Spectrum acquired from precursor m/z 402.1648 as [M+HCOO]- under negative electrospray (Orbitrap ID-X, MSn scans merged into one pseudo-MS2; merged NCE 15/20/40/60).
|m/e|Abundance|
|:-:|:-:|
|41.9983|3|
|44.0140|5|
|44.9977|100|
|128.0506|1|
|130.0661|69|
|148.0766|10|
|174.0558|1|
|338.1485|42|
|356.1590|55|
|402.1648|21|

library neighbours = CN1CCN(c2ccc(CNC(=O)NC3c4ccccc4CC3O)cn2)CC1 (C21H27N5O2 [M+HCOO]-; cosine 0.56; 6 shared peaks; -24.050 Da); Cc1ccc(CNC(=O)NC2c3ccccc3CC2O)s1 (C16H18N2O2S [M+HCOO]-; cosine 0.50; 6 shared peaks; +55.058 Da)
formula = C17H22F3N3O2
fragments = 356.1590 C17H21F3N3O2-, 338.1485 C17H19F3N3O-, 130.0661 C9H8N-
groups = alcohol, tertiary amine, urea, benzene ring, pyrrolidine, trifluoromethyl
smiles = O=C(NCC1CCN(CC(F)(F)F)C1)NC1c2ccccc2CC1O
